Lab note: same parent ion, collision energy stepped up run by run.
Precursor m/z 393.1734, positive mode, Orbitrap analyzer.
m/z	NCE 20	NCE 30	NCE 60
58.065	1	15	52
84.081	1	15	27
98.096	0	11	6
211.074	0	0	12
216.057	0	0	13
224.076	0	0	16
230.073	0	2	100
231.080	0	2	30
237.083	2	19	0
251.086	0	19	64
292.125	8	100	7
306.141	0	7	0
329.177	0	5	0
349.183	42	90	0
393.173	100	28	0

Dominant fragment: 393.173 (C19H23F2N4O3+) at low energy, 230.073 (C12H9FN3O+) at high energy.
{"adduct": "[M+H]+", "fragments": "349.183 C18H23F2N4O+, 292.125 C15H16F2N3O+, 237.083 C12H11F2N2O+, 230.073 C12H9FN3O+, 224.076 C11H10F2N2O+, 98.096 C6H12N+, 84.081 C5H10N+, 58.065 C3H8N+", "formula": "C19H22F2N4O3", "class": "Organoheterocyclic compounds > Quinolines and derivatives > Quinoline carboxylic acids", "smiles": "CC1CN(c2c(F)c(N)c3c(=O)c(C(=O)O)cn(C4CC4)c3c2F)CC(C)N1", "name": "sparfloxacin"}
